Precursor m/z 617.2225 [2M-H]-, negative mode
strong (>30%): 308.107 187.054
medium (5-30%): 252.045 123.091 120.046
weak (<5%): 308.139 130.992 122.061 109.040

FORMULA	C14H19N3O3S
SMILES	CCC(C)n1cnc(S(=O)(=O)Nc2ccc(C)c(O)c2)c1
INSTRUMENT	Bruker timsTOF Pro 2
COLLISION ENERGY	60 eV
CCS	240.9
